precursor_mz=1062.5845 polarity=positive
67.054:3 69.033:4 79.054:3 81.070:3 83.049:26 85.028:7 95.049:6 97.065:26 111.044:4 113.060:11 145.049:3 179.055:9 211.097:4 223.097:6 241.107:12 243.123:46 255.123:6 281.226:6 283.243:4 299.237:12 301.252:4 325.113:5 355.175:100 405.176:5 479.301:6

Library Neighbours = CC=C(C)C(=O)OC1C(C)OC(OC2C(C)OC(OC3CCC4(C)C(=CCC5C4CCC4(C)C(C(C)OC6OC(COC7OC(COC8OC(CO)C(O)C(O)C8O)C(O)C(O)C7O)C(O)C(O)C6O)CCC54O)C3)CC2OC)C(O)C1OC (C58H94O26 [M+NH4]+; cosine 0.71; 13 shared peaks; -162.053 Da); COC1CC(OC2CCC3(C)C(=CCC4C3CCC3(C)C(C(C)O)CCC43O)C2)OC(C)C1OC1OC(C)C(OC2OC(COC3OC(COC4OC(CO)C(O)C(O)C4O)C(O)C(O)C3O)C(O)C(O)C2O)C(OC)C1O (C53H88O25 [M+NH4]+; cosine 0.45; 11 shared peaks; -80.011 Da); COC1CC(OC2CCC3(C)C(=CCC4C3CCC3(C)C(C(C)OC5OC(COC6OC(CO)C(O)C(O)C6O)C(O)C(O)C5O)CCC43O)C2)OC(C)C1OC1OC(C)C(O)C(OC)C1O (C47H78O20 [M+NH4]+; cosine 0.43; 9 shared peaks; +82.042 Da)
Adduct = [M+NH4]+
Formula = C52H84O21
Fragments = 355.175 C18H27O7+; 243.123 C12H19O5+; 241.107 C12H17O5+; 97.065 C6H9O+; 83.049 C5H7O+
Class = Lipids and lipid-like molecules > Steroids and steroid derivatives > Steroidal glycosides
Np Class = Terpenoids / Steroids / Pregnane steroids
Smiles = CC=C(C)C(=O)OC1C(C)OC(OC2C(C)OC(OC3CCC4(C)C(=CCC5C4CCC4(C)C(C(C)OC6OC(COC7OC(CO)C(O)C(O)C7O)C(O)C(O)C6O)CCC54O)C3)CC2OC)C(O)C1OC
Name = Hoodigoside O
Main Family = Apocynaceae
Instrument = Orbitrap ID-X
Collision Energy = stepped or merged NCE 15/20/60
